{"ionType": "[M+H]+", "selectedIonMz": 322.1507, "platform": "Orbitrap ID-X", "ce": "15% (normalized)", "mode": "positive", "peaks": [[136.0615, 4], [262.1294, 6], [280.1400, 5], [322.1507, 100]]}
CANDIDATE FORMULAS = C14H19N5O4 (-0.9 ppm), C11H23ClF3N3O2 (+1.0 ppm), C16H26Cl2FN (+2.5 ppm), C13H23NO8 (+3.3 ppm), C14H22ClF2N3O (+4.6 ppm); 15 CHNOPSFCl formulas within 5 ppm
FORMULA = C14H19N5O4
PRECURSOR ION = C14H20N5O4+
FRAGMENTS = 280.1400 C12H18N5O3+; 262.1294 C12H16N5O2+; 136.0615 C5H6N5+
CLASS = Organoheterocyclic compounds > Imidazopyrimidines > Purines and purine derivatives
NAME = famciclovir
SMILES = CC(=O)OCC(CCn1cnc2cnc(N)nc21)COC(C)=O
